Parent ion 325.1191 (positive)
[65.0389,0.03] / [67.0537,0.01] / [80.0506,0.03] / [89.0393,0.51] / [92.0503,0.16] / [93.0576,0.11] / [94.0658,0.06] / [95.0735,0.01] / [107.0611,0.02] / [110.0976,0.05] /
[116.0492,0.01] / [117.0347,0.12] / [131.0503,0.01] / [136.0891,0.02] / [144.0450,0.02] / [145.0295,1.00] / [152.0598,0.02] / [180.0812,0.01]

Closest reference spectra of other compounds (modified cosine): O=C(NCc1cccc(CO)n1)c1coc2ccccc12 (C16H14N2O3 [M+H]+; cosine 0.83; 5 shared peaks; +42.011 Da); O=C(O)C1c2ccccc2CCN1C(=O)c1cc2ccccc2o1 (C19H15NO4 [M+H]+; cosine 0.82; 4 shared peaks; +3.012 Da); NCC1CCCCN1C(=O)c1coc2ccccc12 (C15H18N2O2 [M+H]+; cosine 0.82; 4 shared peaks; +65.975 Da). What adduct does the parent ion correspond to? [M+H]+. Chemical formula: C18H16N2O4. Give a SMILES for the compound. O=C(O)CCN(Cc1cccnc1)C(=O)c1coc2ccccc12. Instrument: Bruker timsTOF Pro 2. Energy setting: 60 eV. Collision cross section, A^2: 177.7.
